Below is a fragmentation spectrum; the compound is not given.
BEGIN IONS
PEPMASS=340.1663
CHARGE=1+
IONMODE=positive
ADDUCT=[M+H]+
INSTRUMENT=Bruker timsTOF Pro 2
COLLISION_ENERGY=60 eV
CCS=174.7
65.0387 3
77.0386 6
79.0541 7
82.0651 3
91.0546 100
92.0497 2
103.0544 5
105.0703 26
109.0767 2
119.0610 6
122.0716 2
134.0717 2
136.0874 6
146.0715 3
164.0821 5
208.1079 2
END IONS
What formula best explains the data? C19H21N3O3. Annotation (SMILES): Cc1occc1-c1cc(NC(=O)CCc2ccccc2)n(CCO)n1.
